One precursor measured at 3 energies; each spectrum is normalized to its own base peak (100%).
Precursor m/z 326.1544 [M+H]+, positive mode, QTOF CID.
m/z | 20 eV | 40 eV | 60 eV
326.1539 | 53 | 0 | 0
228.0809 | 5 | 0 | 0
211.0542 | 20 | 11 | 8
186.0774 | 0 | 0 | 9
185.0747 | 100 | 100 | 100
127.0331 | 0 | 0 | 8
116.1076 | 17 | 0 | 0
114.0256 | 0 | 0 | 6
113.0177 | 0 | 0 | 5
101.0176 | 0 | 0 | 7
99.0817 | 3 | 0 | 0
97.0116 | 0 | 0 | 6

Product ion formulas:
211.0542 C9H11N2O2S+; 185.0747 C8H13N2OS+; 116.1076 C6H14NO+
Chemical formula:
C15H23N3O3S
Write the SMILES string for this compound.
C1(C)(NC(=O)Nc2ncc(C3CCOCC3)s2)CCCOC1
